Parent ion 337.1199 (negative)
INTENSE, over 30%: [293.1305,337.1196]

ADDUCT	[M-H]-
NEUTRAL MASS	338.1267
FORMULA	C19H18N2O4
RDBE	12
SMILES	O=C1CC(c2ccccc2)N(C(=O)c2ccc(C(=O)O)cc2)CCN1
INSTRUMENT	Bruker timsTOF Pro 2
COLLISION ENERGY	20 eV
CCS	191.3
